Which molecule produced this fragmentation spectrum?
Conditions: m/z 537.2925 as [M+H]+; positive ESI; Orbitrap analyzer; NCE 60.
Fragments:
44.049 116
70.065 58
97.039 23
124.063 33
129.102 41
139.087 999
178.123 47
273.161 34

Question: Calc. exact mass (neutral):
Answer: 536.2846
Question: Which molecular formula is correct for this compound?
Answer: C26H40N4O8
Question: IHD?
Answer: 9
Question: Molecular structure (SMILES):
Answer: Cc1cc(OCCCNCCC(N)=O)ccc1Cc1c(OC2OC(CO)C(O)C(O)C2O)n[nH]c1C(C)C
